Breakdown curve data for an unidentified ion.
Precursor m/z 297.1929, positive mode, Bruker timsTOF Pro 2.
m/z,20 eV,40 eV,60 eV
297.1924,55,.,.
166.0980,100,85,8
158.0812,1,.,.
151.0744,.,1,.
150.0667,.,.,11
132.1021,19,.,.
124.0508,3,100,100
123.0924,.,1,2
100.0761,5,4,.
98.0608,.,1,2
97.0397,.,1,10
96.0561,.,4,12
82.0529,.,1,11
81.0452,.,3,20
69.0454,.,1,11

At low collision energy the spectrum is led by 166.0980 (C8H12N3O+); at high energy, 124.0508 (C5H6N3O+) takes over.
Adduct	[M+H]+
Formula	C14H24N4O3
Smiles	C(C)(C)c1nn(C)cc1NC(=O)N1CCOCC1COC
